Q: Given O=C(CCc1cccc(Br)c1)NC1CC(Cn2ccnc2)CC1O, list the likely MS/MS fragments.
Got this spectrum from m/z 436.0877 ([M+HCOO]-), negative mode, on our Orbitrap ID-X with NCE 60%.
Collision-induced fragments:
MAJOR (>30%):
44.998 / 67.030 [C3H3N2-] / 78.919 [Br-]
